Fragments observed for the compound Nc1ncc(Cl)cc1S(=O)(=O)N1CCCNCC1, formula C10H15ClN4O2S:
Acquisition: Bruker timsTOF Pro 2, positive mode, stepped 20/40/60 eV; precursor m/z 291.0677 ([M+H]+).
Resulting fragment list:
m/z|I|label
98.085|3|C5H10N2+
99.092|32|C5H11N2+
99.995|4|
101.108|4|C5H13N2+
127.007|8|C5H4ClN2+
129.022|18|C5H6ClN2+
163.054|12|C5H11N2O2S+
291.068|100|C10H16ClN4O2S+
Collision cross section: 163.2
